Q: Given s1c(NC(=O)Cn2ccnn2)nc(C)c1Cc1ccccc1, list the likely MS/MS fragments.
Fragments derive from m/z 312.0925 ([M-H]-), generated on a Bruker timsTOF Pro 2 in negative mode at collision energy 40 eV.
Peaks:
112.011:999[C4H4N2S-] 128.051:310 135.027:83 150.042:101 169.078:385 176.053:111[C10H10NS-] 202.057:386[C11H10N2S-] 203.063:216[C11H11N2S-]
